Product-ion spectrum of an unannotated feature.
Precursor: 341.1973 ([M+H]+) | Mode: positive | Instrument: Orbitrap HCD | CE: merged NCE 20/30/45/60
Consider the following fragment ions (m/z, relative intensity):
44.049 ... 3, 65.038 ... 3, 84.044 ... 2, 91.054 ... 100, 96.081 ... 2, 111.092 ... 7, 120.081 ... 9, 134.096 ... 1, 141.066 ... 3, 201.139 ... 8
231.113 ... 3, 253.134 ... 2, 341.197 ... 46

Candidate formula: C19H24N4O2. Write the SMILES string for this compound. c1c(N2CC3CN(Cc4ccccc4)CC3C2)n(C)c(=O)n(C)c1=O.
